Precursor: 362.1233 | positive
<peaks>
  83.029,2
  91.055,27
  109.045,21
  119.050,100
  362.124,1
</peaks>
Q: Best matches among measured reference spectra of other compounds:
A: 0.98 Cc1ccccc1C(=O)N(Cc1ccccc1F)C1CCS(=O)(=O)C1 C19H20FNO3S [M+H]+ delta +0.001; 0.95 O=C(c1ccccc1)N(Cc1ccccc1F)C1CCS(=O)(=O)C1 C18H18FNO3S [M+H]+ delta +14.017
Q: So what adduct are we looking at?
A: [M+H]+
Q: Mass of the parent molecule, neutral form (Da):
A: 361.1148
Q: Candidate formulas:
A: C10H21ClFN5O6 (-1.2 ppm), C19H20FNO3S (+3.4 ppm), C13H29Cl2N3S2 (-5.5 ppm); 87 CHNOPSFCl formulas within 10 ppm
Q: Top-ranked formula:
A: C19H20FNO3S
Q: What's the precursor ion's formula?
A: C19H21FNO3S+
Q: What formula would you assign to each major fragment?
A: 109.045 C7H6F+, 91.055 C7H7+
Q: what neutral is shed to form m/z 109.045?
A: C12H15NO3S
Q: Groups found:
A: amide; sulfone; benzene ring; aryl fluoride
Q: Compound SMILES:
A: c1(CN(C(=O)c2ccc(C)cc2)C2CCS(=O)(=O)C2)ccccc1F
Q: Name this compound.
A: N-(1,1-dioxo-1lambda6-thiolan-3-yl)-N-[(2-fluorophenyl)methyl]-4-methylbenzamide
Q: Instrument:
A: Bruker timsTOF Pro 2
Q: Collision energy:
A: stepped 20/40/60 eV
Q: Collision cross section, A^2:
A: 180.9
